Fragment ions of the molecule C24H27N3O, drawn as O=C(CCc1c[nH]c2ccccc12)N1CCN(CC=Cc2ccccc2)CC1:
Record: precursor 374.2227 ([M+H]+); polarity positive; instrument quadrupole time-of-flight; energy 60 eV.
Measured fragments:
strong (>30%): 117.071 [C9H9+] 115.055 [C9H7+] 91.054 [C7H7+]
medium (5-30%): 155.074 [C11H9N+] 130.066 [C9H8N+]
weak (<5%): 87.092 [C4H11N2+] 154.066 [C11H8N+] 144.082 [C10H10N+]
CCS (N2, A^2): 192.8
